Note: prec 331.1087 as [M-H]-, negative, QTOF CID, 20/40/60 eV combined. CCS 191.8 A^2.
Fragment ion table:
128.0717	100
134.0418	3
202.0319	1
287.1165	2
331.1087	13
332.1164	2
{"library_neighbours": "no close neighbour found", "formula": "C17H17FN2O4", "fragments": "128.0717 C6H10NO2-", "smiles": "O=C(O)C1CCCN(C(=O)Cc2coc(-c3ccc(F)cc3)n2)C1"}
